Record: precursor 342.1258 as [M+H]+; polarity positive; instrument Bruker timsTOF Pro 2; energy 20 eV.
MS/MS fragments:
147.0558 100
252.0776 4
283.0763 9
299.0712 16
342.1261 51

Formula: C18H16FN3O3
Groups: amide; benzene ring; pyridine; aryl fluoride
Smiles: CC(C)Oc1ccc(F)cc1NC(=O)c1cc(-c2cccnc2)on1
